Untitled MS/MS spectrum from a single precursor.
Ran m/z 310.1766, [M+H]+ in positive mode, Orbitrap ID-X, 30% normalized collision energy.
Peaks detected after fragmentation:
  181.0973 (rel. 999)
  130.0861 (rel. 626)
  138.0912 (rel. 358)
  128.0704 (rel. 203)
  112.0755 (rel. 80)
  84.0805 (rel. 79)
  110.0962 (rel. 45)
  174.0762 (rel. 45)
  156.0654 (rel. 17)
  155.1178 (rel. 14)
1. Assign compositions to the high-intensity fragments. 181.0973 C9H13N2O2+; 138.0912 C8H12NO+; 130.0861 C6H12NO2+; 128.0704 C6H10NO2+; 112.0755 C6H10NO+
2. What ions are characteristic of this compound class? 84.0805 = tetrahydropyridinium (piperidine type)
3. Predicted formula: C15H23N3O4
4. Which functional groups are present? carboxylic acid; urea; piperidine
5. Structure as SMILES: CC(C)(C)c1coc(CNC(=O)N2CCCC(C(=O)O)C2)n1
